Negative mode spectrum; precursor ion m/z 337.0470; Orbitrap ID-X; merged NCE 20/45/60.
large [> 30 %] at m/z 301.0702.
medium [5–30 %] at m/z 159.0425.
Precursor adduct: [M+Cl]-
Identify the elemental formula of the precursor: C15H9ClF3N4-
Fragment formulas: 301.0702 C15H8F3N4-
Which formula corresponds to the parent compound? C15H9F3N4
Ring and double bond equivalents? 12
SMILES: FC(F)(F)c1nc2ccc(-c3nc4ccccc4[nH]3)cc2[nH]1
Assigned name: 2-(trifluoromethyl)-5,2'-bis(1H-benzimidazole)
